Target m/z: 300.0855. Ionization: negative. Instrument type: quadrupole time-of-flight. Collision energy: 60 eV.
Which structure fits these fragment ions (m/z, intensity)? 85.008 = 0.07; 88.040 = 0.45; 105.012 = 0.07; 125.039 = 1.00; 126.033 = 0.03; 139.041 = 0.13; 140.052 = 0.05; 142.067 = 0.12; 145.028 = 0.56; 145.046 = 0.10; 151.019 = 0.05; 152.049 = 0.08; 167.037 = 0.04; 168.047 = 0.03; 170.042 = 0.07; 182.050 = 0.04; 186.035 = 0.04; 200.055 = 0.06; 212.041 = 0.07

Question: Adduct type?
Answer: [M-H]-
Question: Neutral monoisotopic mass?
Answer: 301.0926
Question: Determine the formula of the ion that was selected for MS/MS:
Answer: C14H13F3NO3-
Question: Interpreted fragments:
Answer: 145.028 C7H4F3-; 142.067 C10H8N-; 139.041 C7H7O3-; 125.039 C10H5-; 88.040 C3H6NO2-
Question: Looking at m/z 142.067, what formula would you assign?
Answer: C10H8N-
Question: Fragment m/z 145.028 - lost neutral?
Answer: C7H9NO3
Question: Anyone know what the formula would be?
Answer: C14H14F3NO3
Question: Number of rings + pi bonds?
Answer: 7
Question: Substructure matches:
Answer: carboxylic acid, amide, benzene ring, trifluoromethyl
Question: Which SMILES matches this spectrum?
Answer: c1ccc(C2CC2C(=O)NC(C)C(=O)O)c(C(F)(F)F)c1
